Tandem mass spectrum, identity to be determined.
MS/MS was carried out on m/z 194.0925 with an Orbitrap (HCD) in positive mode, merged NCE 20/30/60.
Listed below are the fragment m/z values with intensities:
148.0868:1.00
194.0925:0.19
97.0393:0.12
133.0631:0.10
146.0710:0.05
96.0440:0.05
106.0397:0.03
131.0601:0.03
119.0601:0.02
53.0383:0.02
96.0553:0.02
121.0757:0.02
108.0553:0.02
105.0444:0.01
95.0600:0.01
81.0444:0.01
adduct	[M+H]+
neutral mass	193.0851
fragments	148.0868 C8H10N3+; 146.0710 C8H8N3+; 133.0631 C7H7N3+
neutral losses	CH2O2 (formic acid (or H2O + CO)) to 148.0868
formula	C9H11N3O2
class	Organic acids and derivatives / Carboxylic acids and derivatives
groups	carboxylic acid, pyrrolidine, pyrimidine
smiles	O=C(O)C1CCCN1c1ncccn1
